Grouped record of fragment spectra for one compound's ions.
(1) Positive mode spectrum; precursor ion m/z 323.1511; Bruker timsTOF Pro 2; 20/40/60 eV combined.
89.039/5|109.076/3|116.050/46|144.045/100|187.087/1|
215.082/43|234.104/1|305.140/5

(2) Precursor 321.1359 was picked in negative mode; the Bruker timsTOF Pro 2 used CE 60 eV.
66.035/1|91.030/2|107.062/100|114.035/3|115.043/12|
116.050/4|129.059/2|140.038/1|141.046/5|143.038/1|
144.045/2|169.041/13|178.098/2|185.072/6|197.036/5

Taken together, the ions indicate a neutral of 322.1438 from 323.1511 as [M+H]+, 322.1432 from 321.1359 as [M-H]-.
1. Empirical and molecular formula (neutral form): C18H18N4O2
2. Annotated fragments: from the [M-H]- precursor, 185.072 C11H9N2O-; 169.041 C10H5N2O-; 141.046 C9H5N2-; 115.043 C8H5N-; 107.062 C6H7N2-
3. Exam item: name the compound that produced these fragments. 2-[1-(1H-indol-6-yl)-N-methylformamido]-N-(6-methylpyridin-2-yl)acetamide
4. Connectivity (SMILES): Cc1cccc(NC(=O)CN(C)C(=O)c2ccc3cc[nH]c3c2)n1
